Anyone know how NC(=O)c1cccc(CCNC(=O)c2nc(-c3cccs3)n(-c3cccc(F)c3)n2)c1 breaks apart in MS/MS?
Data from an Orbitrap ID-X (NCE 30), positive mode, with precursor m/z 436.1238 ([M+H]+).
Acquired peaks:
(131.049,296) [C9H7O+] | (148.075,20) [C9H10NO+] | (149.059,56) | (174.055,56) [C10H8NO2+] | (290.039,92) | (419.097,1000) [C22H16FN4O2S+]
